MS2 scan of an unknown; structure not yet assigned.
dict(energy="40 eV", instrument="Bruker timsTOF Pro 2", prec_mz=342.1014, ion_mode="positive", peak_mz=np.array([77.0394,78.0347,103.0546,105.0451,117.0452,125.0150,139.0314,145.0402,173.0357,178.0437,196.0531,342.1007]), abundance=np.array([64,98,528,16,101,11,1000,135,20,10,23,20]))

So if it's [M+H]+, the molecule itself is 342.1014 - 1.0073 = 341.0941 Da.
Taking C18H16ClN3O2 from the 77 candidates at 10 ppm (+3.0 ppm error, RDBE 12).
Candidate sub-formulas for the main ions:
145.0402 C8H5N2O+, loss of C10H12ClNO
139.0314 C8H8Cl+, loss of C10H9N3O2
117.0452 C7H5N2+, loss of C11H12ClNO2
103.0546 C8H7+, loss of C10H10ClN3O2
78.0347 C5H4N+, loss of C13H13ClN2O2
77.0394 C6H5+, loss of C12H12ClN3O2; phenyl
Thus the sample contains N-[2-(4-chlorophenyl)ethyl]-N-methyl-3-(pyridin-2-yl)-1,2-oxazole-5-carboxamide (C18H16ClN3O2), drawn as CN(CCc1ccc(Cl)cc1)C(=O)c1cc(-c2ccccn2)no1.
